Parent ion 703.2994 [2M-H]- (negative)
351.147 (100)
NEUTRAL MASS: 352.1535
FORMULA: C19H20N4O3
PRECURSOR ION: C38H39N8O6-
INSTRUMENT: Bruker timsTOF Pro 2
COLLISION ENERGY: 20 eV
CCS: 268.4
